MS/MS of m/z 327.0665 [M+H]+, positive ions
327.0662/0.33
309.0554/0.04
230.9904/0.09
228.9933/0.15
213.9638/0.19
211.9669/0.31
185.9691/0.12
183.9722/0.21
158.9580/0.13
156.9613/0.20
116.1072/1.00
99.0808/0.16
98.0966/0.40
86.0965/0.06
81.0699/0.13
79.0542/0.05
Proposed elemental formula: C15H16Cl2N2O2. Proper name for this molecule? 3,5-dichloro-N-(2,2-dimethyloxolan-3-yl)-1H-indole-2-carboxamide. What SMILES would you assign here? C1COC(C)(C)C1NC(=O)c1[nH]c2ccc(Cl)cc2c1Cl. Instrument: Bruker timsTOF Pro 2. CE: 20/40/60 eV combined. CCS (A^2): 173.6.
